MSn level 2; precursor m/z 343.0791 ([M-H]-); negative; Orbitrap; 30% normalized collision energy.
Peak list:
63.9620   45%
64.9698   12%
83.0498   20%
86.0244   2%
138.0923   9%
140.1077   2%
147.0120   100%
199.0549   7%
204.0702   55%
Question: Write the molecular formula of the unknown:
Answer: C14H20N2O4S2
Question: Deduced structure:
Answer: O=C(NCc1cccs1)N1CCOC2(CCS(=O)(=O)CC2)C1
